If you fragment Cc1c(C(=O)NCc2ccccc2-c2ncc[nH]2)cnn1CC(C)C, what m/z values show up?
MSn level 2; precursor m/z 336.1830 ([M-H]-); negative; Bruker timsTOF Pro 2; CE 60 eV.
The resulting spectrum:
143.062 100
172.088 39
155.061 28
141.045 11
137.107 8
81.045 7
156.069 4
173.087 3
168.060 3
162.104 2
CCS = 187.7
